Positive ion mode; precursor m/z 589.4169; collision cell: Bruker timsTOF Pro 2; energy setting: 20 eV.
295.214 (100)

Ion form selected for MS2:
[2M+H]+
Anyone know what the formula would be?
C15H26N4O2
